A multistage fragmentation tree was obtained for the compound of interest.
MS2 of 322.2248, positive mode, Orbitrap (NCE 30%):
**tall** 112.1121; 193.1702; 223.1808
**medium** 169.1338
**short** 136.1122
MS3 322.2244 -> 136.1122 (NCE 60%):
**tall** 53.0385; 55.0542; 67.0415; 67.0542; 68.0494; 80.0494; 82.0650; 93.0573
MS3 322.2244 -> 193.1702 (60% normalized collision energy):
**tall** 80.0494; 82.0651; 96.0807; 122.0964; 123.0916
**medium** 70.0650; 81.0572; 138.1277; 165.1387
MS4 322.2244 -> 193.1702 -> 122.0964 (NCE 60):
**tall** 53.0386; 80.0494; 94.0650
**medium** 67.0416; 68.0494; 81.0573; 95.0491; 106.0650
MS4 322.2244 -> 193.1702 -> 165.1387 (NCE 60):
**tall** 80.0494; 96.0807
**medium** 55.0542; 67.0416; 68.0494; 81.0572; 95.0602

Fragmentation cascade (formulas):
C16H28N5O2+ -(C7H14N4O2)-> C9H14N+
C16H28N5O2+ -(C4H7N3O2)-> C12H21N2+ -(C4H9N)-> C8H12N+
C16H28N5O2+ -(C4H7N3O2)-> C12H21N2+ -(C2H4)-> C10H17N2+
{"adduct": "[M+H]+", "formula": "C16H27N5O2", "smiles": "CC(C)N1CCCC(N2CCCC(n3cc(CO)nn3)C2)C1=O"}
